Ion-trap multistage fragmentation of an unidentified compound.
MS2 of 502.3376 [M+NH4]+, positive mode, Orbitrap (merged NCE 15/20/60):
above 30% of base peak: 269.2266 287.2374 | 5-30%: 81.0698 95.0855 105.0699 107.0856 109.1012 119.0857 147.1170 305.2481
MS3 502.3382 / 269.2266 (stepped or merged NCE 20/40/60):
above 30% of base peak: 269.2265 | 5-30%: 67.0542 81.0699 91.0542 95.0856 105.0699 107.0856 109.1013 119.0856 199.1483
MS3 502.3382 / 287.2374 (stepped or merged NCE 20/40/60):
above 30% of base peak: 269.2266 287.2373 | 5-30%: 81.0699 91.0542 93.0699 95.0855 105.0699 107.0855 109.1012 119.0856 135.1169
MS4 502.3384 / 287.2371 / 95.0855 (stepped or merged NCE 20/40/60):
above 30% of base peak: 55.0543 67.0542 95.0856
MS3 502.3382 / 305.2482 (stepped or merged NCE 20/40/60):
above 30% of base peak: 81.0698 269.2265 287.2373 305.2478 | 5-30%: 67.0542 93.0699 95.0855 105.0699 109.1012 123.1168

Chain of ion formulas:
C26H48NO8+, minus C6H19NO8 gives C20H29+
C26H48NO8+, minus C6H17NO7 gives C20H31O+, minus C13H20O gives C7H11+
C26H48NO8+, minus C6H15NO6 gives C20H33O2+
Q: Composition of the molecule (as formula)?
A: C26H44O8
Q: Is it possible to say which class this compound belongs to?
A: Prenol lipids / Terpene glycosides
Q: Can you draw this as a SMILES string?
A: C1(O)CCC2(C)C(CCC(C)=CCO)C(=C)C(OC3OC(CO)C(O)C(O)C3O)CC2C1(C)C
Q: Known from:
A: Acanthospermum hispidum
